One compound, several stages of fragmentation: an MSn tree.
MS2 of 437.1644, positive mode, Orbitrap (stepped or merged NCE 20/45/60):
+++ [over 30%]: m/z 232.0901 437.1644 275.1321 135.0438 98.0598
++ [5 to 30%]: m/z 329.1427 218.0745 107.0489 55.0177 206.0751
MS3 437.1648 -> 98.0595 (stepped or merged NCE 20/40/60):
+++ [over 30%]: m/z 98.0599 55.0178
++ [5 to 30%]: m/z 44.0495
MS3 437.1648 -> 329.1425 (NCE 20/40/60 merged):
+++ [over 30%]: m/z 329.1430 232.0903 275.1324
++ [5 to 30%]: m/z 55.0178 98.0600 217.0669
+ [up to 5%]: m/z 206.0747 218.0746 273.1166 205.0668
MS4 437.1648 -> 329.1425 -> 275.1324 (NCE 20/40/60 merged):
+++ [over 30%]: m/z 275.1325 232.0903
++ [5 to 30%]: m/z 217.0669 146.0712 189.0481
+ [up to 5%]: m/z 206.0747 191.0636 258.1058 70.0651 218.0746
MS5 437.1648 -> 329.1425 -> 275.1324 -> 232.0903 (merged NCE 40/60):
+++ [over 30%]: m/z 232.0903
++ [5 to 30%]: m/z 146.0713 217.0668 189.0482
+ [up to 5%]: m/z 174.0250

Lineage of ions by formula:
C23H25N4O3S+ -(C18H17N3O2S)-> C5H8NO+
C23H25N4O3S+ -(C6H4O2)-> C17H21N4OS+ -(C3H2O)-> C14H19N4S+ -(C2H5N)-> C12H14N3S+
Q: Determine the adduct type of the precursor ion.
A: [M+H]+
Q: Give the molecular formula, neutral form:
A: C23H24N4O3S
Q: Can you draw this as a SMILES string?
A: CCc1csc(-c2ccc(N3CCN(C(=O)C4COc5ccccc5O4)CC3)nc2)n1
Q: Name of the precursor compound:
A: 1-(2,3-DIHYDRO-1,4-BENZODIOXINE-2-CARBONYL)-4-[5-(4-ETHYL-1,3-THIAZOL-2-YL)PYRIDIN-2-YL]PIPERAZINE
